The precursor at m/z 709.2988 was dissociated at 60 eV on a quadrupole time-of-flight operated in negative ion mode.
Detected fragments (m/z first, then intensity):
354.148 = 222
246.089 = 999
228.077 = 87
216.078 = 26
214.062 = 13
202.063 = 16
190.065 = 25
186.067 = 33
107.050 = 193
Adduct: [2M-H]-
Formula: C19H21N3O4
Fragments: 354.148 C19H20N3O4-, 246.089 C12H12N3O3-, 228.077 C12H10N3O2-, 186.067 C10H8N3O-, 107.050 C7H7O-
Smiles: Cc1cccc(OCC(O)CNC(=O)c2ccc3c(c2)[nH]c(=O)n3C)c1
